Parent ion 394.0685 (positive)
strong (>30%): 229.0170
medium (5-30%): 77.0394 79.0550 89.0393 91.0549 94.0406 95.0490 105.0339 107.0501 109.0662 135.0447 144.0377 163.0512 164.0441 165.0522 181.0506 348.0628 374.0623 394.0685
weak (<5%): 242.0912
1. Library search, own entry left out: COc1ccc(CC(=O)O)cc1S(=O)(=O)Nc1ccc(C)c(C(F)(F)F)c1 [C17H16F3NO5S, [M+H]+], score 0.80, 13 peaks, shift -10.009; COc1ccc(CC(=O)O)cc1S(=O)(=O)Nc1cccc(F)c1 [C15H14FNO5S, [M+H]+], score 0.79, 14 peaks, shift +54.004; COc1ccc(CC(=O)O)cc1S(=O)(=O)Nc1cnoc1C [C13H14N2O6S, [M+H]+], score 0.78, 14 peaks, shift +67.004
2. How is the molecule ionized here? [M+H]+
3. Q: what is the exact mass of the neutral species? 393.0606
4. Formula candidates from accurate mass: C14H14F3N3O5S (+1.5 ppm), C11H22Cl2FN5OS2 (-3.7 ppm), C14H21Cl2F3NO2P (-6.8 ppm), C16H13ClFN5O4 (-7.1 ppm); 188 CHNOPSFCl formulas within 10 ppm
5. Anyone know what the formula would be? C14H14F3N3O5S
6. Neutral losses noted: FH (hydrogen fluoride) to 374.0623, CH2O2 (formic acid (or H2O + CO)) to 348.0628
7. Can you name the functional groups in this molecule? carboxylic acid, methoxy, sulfonamide, benzene ring, pyrazole, trifluoromethyl
8. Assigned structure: COc1ccc(CC(=O)O)cc1S(=O)(=O)Nc1cn(C)nc1C(F)(F)F
9. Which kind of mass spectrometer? Bruker timsTOF Pro 2
10. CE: 20/40/60 eV combined
11. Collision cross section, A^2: 197.3
